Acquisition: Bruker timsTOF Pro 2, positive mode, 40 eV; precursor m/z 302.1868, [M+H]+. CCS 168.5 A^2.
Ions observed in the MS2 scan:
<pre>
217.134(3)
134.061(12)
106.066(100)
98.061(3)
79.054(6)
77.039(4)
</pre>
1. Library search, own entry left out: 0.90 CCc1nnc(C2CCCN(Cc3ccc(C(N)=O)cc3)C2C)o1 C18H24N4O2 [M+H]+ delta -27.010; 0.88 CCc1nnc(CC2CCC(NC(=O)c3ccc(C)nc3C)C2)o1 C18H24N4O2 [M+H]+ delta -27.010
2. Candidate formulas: C8H25FN7O2P (+1.3 ppm), C12H26F3N3S (-1.4 ppm), C17H23N3O2 (+1.6 ppm); 15 CHNOPSFCl formulas within 10 ppm
3. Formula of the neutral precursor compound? C17H23N3O2
4. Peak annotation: 134.061 C8H8NO+, 106.066 C7H8N+, 79.054 C6H7+, 77.039 C6H5+
5. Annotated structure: C1CCN(C(=O)c2ncc(C)cc2C)CC1N1CCCC1=O
